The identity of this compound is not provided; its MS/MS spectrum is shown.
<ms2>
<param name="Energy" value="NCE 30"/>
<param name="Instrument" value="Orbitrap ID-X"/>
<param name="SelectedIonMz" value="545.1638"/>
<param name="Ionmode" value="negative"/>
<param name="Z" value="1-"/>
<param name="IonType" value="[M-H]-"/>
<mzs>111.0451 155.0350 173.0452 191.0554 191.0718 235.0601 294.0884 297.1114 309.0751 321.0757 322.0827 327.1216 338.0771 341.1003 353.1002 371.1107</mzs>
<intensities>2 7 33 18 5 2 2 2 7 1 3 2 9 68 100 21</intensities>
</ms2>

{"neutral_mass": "546.1737", "precursor_ion": "C27H29O12-", "fragments": "353.1002 C20H17O6-, 341.1003 C19H17O6-, 173.0452 C7H9O5-", "diagnostic_ions": "191.0554 = quinate", "formula": "C27H30O12", "rdbe": "13", "class": "Phenylpropanoids and polyketides / 2-arylbenzofuran flavonoids", "groups": "carboxylic acid, ester, phenol, alcohol, methoxy, benzene ring", "smiles": "COc1cc(C2Oc3c(OC)cc(C=CC(=O)OC4CC(O)(C(=O)O)CC(O)C4O)cc3C2CO)ccc1O"}
